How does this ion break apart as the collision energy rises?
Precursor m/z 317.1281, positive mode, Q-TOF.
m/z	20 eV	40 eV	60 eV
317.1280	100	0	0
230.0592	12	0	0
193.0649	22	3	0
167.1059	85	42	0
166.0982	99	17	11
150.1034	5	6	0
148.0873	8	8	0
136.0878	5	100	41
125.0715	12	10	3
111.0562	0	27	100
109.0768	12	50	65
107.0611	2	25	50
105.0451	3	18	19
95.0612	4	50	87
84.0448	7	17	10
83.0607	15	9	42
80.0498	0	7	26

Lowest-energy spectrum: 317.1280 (C12H21N4O4S+) on top. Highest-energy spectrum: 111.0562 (C5H7N2O+) on top.
- What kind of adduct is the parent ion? [M+H]+
- State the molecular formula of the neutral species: C12H20N4O4S
- Deduced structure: Cn1cc(C2CN(S(=O)(=O)N3CCOCC3)CCO2)cn1
